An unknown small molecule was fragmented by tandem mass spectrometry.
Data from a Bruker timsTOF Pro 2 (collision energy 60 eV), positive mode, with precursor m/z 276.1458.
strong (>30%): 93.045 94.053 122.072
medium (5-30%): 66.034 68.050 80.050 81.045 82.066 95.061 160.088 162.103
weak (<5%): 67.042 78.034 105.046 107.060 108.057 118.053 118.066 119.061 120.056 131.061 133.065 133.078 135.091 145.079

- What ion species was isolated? [M+H]+
- Give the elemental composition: C13H17N5O2
- Moieties: alcohol; tertiary amine; pyrrolidine; pyrazole; pyrimidine
- Connectivity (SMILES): Cn1cc(OC2CN(Cc3ncccn3)CC2O)cn1
